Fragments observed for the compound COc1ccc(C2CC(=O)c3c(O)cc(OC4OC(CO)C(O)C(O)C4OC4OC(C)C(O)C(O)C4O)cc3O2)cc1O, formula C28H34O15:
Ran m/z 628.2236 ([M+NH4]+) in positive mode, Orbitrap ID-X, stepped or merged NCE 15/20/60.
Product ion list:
{"mz": [71.0489, 85.0281, 129.0543, 153.0180, 171.0289, 177.0547, 303.0865, 449.1448],
 "RelativeIntensity": [3, 4, 5, 47, 11, 19, 100, 3]}
